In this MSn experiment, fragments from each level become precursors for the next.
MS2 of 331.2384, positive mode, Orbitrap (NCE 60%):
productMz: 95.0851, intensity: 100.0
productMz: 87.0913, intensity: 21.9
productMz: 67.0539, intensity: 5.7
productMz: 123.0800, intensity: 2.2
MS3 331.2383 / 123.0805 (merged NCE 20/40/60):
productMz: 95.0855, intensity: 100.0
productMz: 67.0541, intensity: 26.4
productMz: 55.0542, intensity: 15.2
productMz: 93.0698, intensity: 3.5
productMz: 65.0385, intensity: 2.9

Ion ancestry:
C20H31N2O2+, minus C12H20N2O gives C8H11O+
{"adduct": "[M+H]+", "formula": "C20H30N2O2", "smiles": "O=C(C1CC2CCC1C2)N1CCN(C(=O)C2CC3CCC2C3)CC1", "name": "piperazine-1,4-diylbis(bicyclo[2.2.1]hept-2-ylmethanone)"}
